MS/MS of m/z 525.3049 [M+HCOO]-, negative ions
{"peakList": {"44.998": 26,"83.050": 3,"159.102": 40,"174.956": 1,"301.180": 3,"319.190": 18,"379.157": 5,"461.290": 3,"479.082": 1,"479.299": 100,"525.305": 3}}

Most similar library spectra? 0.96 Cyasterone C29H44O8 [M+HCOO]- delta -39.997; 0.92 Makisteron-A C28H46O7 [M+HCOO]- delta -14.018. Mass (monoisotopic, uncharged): 480.3087. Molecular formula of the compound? C27H44O7. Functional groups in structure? ketone, alcohol, steroid-type tetracycle. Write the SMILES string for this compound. CC(C)(O)CCC(O)C(C)(O)C1CCC2(O)C3=CC(=O)C4CC(O)C(O)CC4(C)C3CCC12C. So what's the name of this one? 20-HYDROXYECDYSONE. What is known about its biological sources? Rhaponticum carthamoides, Ajuga reptans, Rhaponticum integrifolium and others. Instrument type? Orbitrap ID-X. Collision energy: NCE 30.
